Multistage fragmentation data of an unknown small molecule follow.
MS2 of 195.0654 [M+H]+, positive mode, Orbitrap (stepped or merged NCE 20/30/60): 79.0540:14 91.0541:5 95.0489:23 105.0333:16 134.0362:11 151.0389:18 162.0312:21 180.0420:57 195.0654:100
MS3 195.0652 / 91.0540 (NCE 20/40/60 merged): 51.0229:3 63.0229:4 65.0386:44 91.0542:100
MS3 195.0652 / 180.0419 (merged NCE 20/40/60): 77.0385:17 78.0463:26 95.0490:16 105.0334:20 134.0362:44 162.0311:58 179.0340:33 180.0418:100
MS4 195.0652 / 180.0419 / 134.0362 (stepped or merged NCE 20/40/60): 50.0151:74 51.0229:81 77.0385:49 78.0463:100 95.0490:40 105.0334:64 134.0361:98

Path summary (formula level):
C10H11O4+, minus C3H4O4 gives C7H7+
C10H11O4+, minus CH3 gives C9H8O4+, minus CH2O2 gives C8H6O2+
formula: C10H10O4
smiles: COc1ccc2c(c1OC)C(=O)OC2
name: Meconin
